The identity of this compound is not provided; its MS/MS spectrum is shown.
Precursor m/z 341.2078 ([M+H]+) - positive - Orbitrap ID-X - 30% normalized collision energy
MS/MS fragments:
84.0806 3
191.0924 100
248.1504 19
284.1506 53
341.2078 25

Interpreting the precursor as [M+H]+ gives M = 341.2078 - 1.0073, i.e. 340.2005 Da.
Taking C18H24N6O from the 17 candidates at 5 ppm (-1.9 ppm error, RDBE 10).
Here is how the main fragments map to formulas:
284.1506 C15H18N5O+, loss of C3H7N
248.1504 C12H18N5O+, loss of C6H7N
191.0924 C9H11N4O+, loss of C9H14N2
Product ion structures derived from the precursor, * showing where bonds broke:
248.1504 *C(=O)Nc1c(C)nc(N2CCN(C)CC2)nc1C
The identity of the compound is c1ccccc1NC(=O)Nc1c(C)nc(N2CCN(C)CC2)nc1C, formula C18H24N6O.
